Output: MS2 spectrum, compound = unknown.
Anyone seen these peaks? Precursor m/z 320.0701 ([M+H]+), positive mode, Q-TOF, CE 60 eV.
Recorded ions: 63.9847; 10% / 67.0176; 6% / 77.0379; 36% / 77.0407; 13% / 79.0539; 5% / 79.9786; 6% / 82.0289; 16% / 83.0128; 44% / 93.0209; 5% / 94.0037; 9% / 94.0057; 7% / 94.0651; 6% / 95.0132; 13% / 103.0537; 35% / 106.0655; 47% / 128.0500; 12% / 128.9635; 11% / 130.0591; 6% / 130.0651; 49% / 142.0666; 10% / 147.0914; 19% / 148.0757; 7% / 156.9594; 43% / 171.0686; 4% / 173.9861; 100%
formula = C14H13N3O4S
groups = sulfonamide, benzene ring, furan
smiles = c1ccccc1CCc1noc(-c2coc(S(N)(=O)=O)c2)n1
